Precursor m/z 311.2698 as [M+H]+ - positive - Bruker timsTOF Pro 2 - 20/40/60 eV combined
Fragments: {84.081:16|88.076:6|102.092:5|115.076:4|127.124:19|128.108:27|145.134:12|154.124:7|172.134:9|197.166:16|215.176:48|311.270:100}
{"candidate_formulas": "C18H34N2O2 (+1.6 ppm), C11H31FN8O (+6.6 ppm), C16H33F3N2 (+9.5 ppm)", "formula": "C18H34N2O2", "precursor_ion": "C18H35N2O2+", "fragments": "215.176 C11H23N2O2+; 197.166 C11H21N2O+; 154.124 C9H16NO+; 145.134 C7H17N2O+; 128.108 C7H14NO+; 127.124 C7H15N2+; 88.076 C4H10NO+; 84.081 C5H10N+", "groups": "amide, tertiary amine", "name": "1-{4-[2-(cycloheptyloxy)ethyl]-1,4-diazepan-1-yl}-2-methylpropan-1-one", "smiles": "CC(C)C(=O)N1CCCN(CCOC2CCCCCC2)CC1"}
